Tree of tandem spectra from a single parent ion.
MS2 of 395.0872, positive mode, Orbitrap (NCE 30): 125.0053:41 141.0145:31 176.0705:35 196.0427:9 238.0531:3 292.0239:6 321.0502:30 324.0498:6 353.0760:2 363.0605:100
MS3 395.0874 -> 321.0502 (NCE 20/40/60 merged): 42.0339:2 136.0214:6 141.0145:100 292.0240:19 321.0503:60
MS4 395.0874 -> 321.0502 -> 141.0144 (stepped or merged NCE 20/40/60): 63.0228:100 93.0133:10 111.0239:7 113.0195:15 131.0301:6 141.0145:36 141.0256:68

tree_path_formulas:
C18H17F2N2O4S+ -(C3H6O2)-> C15H11F2N2O2S+ -(C8H8N2OS)-> C7H3F2O+
{"adduct": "[M+H]+", "formula": "C18H16F2N2O4S", "smiles": "O=C(Nc1sc2c(c1C(=O)OC)CCN(C(C)=O)C2)c1c(F)cccc1F"}
